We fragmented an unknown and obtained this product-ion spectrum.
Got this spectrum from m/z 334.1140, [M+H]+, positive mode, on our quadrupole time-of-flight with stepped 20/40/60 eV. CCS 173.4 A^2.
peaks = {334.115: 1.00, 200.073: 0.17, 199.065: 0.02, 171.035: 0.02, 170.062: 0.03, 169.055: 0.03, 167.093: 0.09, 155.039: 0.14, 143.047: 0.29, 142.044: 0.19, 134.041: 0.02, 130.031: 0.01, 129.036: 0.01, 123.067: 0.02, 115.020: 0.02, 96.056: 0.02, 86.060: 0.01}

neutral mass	333.1060
precursor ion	C15H17FN5OS+
fragments	200.073 C7H12N4OS+; 167.093 C7H11N4O+
formula	C15H16FN5OS
groups	nitrile; thioether; benzene ring; morpholine; aryl fluoride
smiles	Cn1c(SCc2cc(C#N)ccc2F)nnc1N1CCOCC1
